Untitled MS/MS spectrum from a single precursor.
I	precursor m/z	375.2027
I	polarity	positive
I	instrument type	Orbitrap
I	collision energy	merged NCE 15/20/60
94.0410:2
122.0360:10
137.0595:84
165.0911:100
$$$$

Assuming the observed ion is [M+H]+, M is 375.2027 - 1.0073 = 374.1954 Da.
Formula: C19H26N4O4, 0.0 ppm, RDBE 9 (one of 34 candidates at 5 ppm).
Explained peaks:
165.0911 C10H13O2+, loss of C9H14N4O2
137.0595 C8H9O2+, loss of C11H18N4O2
Substructures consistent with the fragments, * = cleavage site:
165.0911 *Cc1ccc(OCC)c(OC)c1
Candidate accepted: CCOc1ccc(CNC(=O)N2CCCC(c3nc(C)no3)C2)cc1OC, C19H26N4O4.
